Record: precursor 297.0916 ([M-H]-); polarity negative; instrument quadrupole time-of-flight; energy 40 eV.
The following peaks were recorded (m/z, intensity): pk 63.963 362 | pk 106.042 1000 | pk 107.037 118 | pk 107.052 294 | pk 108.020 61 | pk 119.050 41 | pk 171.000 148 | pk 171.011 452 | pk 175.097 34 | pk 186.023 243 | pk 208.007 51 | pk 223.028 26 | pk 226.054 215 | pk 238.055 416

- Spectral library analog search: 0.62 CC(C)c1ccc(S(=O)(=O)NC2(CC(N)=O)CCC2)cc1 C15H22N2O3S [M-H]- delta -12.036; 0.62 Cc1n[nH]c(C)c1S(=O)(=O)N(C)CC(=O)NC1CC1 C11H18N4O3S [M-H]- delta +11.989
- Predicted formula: C13H18N2O4S
- Annotate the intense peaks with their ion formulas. 238.055 C11H12NO3S-; 226.054 C10H12NO3S-; 186.023 C7H8NO3S-; 171.011 C7H7O3S-; 171.000 C6H5NO3S-; 107.052 C7H7O-; 106.042 C7H6O-; 63.963 O2S-
- Deduced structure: COc1ccc(S(=O)(=O)NC2(CC(N)=O)CCC2)cc1
- Name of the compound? 2-[1-(4-methoxybenzenesulfonamido)cyclobutyl]acetamide
